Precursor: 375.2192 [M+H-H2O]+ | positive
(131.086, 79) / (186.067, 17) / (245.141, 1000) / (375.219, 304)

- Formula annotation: C23H28N4O2
- Identify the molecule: N-(1-benzoylpiperidin-4-yl)-2-(3-methylpyrrolidin-1-yl)pyridine-4-carboxamide
- Canonical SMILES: CC1CCN(c2cc(C(=O)NC3CCN(C(=O)c4ccccc4)CC3)ccn2)C1
- MS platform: Bruker timsTOF Pro 2
- Collision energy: 20 eV
- CCS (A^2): 195.2
